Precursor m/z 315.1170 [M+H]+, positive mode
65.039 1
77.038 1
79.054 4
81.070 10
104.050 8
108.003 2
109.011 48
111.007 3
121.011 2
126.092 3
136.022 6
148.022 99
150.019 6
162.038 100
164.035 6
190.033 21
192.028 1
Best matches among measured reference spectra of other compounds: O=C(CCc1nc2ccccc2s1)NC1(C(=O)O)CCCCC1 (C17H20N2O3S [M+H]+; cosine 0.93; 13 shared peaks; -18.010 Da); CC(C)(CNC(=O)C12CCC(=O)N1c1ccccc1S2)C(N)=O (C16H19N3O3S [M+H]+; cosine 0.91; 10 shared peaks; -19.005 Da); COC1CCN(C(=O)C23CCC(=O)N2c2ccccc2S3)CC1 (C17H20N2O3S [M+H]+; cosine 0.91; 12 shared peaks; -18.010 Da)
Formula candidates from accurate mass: C13H21ClF2O4 (+0.3 ppm), C11H17F3N2O5 (+2.4 ppm), C17H18N2O2S (+2.6 ppm), C12H19ClN6S (+5.3 ppm), C13H24ClFO3S (-6.8 ppm); 52 CHNOPSFCl formulas within 10 ppm
Give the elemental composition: C17H18N2O2S
Double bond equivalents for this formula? 10
2D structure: O=C1CCC2(C(=O)N3CC4CCC3C4)Sc3ccccc3N12
MS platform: Bruker timsTOF Pro 2
CE: 60 eV
CCS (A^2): 168.2
